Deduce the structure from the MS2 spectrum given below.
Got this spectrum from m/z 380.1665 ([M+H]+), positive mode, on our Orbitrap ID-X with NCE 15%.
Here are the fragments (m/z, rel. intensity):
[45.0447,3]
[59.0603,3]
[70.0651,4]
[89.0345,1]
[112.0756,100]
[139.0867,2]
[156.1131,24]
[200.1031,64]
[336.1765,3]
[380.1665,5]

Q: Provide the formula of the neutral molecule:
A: C14H25N3O9
Q: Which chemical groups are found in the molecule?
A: carboxylic acid; alcohol; primary amine
Q: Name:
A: Kasuminl
Q: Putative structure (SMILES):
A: CC1OC(OC2C(O)C(O)C(O)C(O)C2O)C(N)CC1N=C(N)C(=O)O
Q: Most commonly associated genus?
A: Streptomyces
